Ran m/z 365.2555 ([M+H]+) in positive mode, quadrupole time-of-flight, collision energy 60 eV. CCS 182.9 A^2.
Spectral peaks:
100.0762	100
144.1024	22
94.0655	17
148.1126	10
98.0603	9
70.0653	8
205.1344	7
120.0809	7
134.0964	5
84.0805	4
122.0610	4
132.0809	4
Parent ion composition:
C19H33N4O3+
Which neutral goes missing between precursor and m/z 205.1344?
C7H16N2O2
Which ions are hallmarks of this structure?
100.0762 = methylene-morpholinium, 84.0805 = tetrahydropyridinium (piperidine type)
Which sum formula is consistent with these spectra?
C19H32N4O3
Determine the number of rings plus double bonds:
6
Can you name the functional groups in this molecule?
amide, alcohol, tertiary amine, piperidine, morpholine
Which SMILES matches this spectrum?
CNC(=O)c1ccc(C2CCCCN2CC(O)CN2CCOCC2)n1C
